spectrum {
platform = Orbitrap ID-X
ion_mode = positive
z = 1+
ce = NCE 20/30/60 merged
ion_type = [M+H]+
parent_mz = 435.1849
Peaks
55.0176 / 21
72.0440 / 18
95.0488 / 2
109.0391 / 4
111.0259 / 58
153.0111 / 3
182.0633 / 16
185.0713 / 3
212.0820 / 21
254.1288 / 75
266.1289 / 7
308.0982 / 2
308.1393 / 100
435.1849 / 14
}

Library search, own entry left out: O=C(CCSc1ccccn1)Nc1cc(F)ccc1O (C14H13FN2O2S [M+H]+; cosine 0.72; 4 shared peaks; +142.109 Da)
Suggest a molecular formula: C24H26N4O2S
Product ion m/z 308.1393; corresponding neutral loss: C6H9NS
Ring/double-bond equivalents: 14
Deduced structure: n1(CCC(=O)NCCc2cccs2)ccn2nc(-c3ccc(C(C)C)cc3)cc2c1=O
